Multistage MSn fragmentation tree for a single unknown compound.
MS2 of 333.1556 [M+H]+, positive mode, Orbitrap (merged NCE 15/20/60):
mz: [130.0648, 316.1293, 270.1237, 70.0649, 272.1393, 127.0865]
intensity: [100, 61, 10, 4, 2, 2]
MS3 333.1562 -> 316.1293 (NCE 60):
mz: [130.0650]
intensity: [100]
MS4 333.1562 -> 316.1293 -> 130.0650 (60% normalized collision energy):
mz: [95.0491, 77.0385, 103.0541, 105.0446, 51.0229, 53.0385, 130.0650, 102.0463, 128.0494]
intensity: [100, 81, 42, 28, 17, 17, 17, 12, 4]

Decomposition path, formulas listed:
C16H21N4O4+ -(H3N)-> C16H18N3O4+ -(C7H10N2O4)-> C9H8N+
{"formula": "C16H20N4O4", "smiles": "NC(=O)NCCCC(NC(=O)Cn1ccc2ccccc21)C(=O)O", "name": "EiM08-11096"}
